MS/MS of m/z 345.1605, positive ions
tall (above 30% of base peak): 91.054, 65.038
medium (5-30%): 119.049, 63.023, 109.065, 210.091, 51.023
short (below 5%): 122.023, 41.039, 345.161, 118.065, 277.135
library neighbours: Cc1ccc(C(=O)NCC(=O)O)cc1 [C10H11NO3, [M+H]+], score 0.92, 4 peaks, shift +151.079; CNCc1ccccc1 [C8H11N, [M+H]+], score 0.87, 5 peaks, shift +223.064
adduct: [M+H]+
formula: C22H20N2O2
fragments: 210.091 C14H12NO+, 122.023 C6H4NO2+, 119.049 C8H7O+, 91.054 C7H7+, 65.038 C5H5+, 63.023 C5H3+, 51.023 C4H3+, 41.039 C3H5+
smiles: c1ccc(C(=O)N2N=C(c3ccc(C)cc3)CC2c2ccco2)c(C)c1
name: 5-(2-furyl)-1-(2-methylbenzoyl)-3-(4-methylphenyl)-4,5-dihydro-1H-pyrazole
instrument: Orbitrap ID-X, MSn scans merged into one pseudo-MS2
collision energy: stepped or merged NCE 20/30/40/60
